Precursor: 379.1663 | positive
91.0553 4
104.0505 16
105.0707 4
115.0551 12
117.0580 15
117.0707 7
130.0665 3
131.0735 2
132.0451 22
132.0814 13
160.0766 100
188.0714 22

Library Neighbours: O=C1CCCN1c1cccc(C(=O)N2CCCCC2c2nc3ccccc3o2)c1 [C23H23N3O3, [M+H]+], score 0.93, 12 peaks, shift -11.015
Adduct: [M+H]+
Formula: C22H22N2O4
Fragments: 188.0714 C11H10NO2+, 160.0766 C10H10NO+, 132.0814 C9H10N+, 132.0451 C8H6NO+, 117.0707 C9H9+, 117.0580 C8H7N+, 115.0551 C9H7+, 104.0505 C7H6N+
Groups: carboxylic acid; amide; lactam; benzene ring; pyrrolidine
Smiles: O=C(O)C1CN(C(=O)c2cccc(N3CCCC3=O)c2)CC1c1ccccc1
Instrument: Bruker timsTOF Pro 2
Collision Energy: 60 eV
Ccs: 192.9
